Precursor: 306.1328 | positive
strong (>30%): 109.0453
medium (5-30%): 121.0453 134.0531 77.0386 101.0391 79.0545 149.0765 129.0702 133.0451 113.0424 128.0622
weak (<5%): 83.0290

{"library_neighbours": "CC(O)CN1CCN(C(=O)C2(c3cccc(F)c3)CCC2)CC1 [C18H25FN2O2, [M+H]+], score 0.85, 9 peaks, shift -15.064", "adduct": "[M+H-H2O]+", "candidate_formulas": "C10H22N5O5P (+0.7 ppm), C17H22FNO2S (+1.7 ppm), C12H18ClN9 (-4.0 ppm), C17H17N5O2 (-6.6 ppm), C7H17F4N7O3 (+9.9 ppm); 38 CHNOPSFCl formulas within 10 ppm", "formula": "C17H22FNO2S", "diagnostic_ions": "109.0453 = fluorobenzyl; 77.0386 = phenyl", "rdbe": "7", "smiles": "c1(C2(C(=O)NCC3(O)CCSCC3)CCC2)cccc(F)c1", "instrument": "Bruker timsTOF Pro 2", "collision_energy": "60 eV", "ccs": "171.4"}
